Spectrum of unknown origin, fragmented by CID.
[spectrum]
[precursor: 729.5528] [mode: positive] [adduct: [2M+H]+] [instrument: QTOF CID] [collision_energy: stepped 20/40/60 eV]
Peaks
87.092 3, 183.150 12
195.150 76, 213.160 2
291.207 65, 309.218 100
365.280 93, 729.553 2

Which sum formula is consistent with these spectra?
C21H36N2O3
Structure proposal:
CC(C)(C)OC(=O)C1C(CNC2CCN(C(=O)C3CCCC3)C2)C1(C)C
Proposed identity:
tert-butyl 3-{[(1-cyclopentanecarbonylpyrrolidin-3-yl)amino]methyl}-2,2-dimethylcyclopropane-1-carboxylate
